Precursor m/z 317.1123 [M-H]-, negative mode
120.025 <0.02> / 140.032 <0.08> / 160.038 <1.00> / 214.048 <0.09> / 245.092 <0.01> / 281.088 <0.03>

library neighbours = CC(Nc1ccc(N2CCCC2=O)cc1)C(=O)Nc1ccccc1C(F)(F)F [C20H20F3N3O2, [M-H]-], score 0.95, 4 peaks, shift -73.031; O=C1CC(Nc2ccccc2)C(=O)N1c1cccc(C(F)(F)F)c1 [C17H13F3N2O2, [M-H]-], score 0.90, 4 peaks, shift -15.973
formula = C14H17F3N2O3
precursor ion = C14H16F3N2O3-
smiles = c1cccc(NC(=O)C(C)N2CC(O)C(O)C2)c1C(F)(F)F
instrument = Bruker timsTOF Pro 2
collision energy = 40 eV
ccs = 166.5
